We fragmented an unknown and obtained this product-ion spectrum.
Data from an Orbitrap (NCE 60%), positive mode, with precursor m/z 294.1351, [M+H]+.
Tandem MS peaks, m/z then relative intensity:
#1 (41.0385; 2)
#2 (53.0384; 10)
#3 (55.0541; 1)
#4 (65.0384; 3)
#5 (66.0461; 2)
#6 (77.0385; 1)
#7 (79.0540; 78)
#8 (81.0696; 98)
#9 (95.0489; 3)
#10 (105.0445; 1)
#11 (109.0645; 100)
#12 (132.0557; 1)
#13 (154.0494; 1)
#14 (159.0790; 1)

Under [M+H]+, neutral M equals 294.1351 - 1.0073 = 293.1278 Da.
The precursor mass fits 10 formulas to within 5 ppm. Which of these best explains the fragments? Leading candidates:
C16H15N5O +0.6 ppm, 100%
C12H20FNO6 +1.2 ppm, 99%
C8H19N7O3S +2.8 ppm, 99%
C13H16FN5O2 -3.3 ppm, 100%
Parsimony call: C16H15N5O (+0.6 ppm, RDBE 12) beats C13H16FN5O2, which covers the fragments equally but needs more heteroatom kinds.
Interpretation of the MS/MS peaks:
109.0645 C7H9O+, loss of C9H7N5
81.0696 C6H9+, loss of C10H7N5O
79.0540 C6H7+, loss of C10H9N5O
53.0384 C4H5+, loss of C12H11N5O
Hence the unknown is CC1=C(C(=O)Nc2cnn(-c3ncccc3C#N)c2)CCC1, corresponding to C16H15N5O.
